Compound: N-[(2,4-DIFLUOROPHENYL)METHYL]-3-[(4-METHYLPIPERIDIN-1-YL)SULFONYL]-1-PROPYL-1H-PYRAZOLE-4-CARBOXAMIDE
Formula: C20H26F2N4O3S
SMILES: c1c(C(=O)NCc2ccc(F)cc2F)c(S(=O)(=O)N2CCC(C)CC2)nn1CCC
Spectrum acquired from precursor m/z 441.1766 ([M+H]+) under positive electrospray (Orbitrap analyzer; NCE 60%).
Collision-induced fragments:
|mass/charge|RA|
|:-:|:-:|
|82.0648|100|
|84.0804|20|
|96.0805|8|
|97.0883|64|
|98.0961|3|
|112.0755|32|
|126.9959|8|
|127.0352|79|
|169.0431|14|
|219.0438|3|
